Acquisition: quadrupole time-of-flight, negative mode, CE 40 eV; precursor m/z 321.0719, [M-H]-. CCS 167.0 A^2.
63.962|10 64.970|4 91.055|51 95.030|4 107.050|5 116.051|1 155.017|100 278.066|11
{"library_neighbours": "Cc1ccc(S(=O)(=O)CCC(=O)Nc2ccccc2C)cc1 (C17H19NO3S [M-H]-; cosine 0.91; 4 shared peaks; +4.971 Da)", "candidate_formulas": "C15H15FN2O3S (+1.4 ppm), C10H10F4N6O2 (-3.0 ppm), C11H19F4O2PS (+3.8 ppm), C12H13F3N2O5 (+4.7 ppm); 84 CHNOPSFCl formulas within 10 ppm", "formula": "C15H15FN2O3S", "precursor_ion": "C15H14FN2O3S-", "fragments": "278.066 C14H13FNO2S-; 155.017 C7H7O2S-; 95.030 C6H4F-; 91.055 C7H7-; 63.962 O2S-", "neutral_losses": "CHNO (isocyanic acid) to 278.066", "groups": "amide; sulfonamide; benzene ring; aryl fluoride", "name": "2-(4-fluorophenyl)-2-(2-methylbenzenesulfonamido)acetamide", "smiles": "Cc1ccccc1S(=O)(=O)NC(C(N)=O)c1ccc(F)cc1"}
